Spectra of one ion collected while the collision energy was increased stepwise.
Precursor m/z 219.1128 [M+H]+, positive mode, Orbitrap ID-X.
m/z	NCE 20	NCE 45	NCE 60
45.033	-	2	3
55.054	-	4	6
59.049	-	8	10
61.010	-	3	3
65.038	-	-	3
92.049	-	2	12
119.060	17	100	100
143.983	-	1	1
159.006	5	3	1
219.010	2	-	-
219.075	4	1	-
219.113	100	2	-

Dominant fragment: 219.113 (C12H15N2O2+) at low energy, 119.060 (C7H7N2+) at high energy.
- MS2 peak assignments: 119.060 C7H7N2+
- Neutral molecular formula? C12H14N2O2
- Predicted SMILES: CC(C)C(C(=O)O)n1cnc2ccccc21
